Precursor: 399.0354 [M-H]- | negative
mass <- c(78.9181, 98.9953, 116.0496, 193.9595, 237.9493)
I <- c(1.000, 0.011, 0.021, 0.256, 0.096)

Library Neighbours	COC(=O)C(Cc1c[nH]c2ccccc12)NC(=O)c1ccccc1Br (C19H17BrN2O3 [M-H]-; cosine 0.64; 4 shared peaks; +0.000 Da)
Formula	C19H17BrN2O3
Class	Benzoic acids and derivatives
Groups	ester, amide, methoxy, benzene ring, indole, aryl bromide
Smiles	COC(=O)C(Cc1c[nH]c2ccccc12)NC(=O)c1ccc(Br)cc1
Instrument	Orbitrap ID-X
Collision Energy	60% (normalized)
